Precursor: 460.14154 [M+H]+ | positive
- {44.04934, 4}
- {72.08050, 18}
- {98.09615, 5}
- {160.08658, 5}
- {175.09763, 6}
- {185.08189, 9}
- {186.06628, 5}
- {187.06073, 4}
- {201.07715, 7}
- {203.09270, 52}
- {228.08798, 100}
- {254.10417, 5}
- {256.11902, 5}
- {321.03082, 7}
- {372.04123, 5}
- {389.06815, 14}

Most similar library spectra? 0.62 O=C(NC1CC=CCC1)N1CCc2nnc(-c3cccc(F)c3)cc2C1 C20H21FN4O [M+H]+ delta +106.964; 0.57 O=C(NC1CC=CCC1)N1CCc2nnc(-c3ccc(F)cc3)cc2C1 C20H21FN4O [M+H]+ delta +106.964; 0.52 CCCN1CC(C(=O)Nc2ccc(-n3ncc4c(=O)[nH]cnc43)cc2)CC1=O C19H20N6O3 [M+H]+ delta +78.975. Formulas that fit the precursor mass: C21H23Cl2N7O (+0.3 ppm), C13H24Cl2F5N7O (+0.7 ppm), C18H19FN9O3P (+2.2 ppm), C19H28Cl2N5O2P (-3.3 ppm); 137 CHNOPSFCl formulas within 5 ppm. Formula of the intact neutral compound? C21H23Cl2N7O. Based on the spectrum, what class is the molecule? Organoheterocyclic compounds > Diazinanes > Piperazines. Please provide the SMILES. CCN1CCN(c2ncc(-c3cc(=O)nc(Nc4cc(Cl)cc(Cl)c4)[nH]3)c(C)n2)CC1. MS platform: Orbitrap ID-X. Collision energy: 60% (normalized).
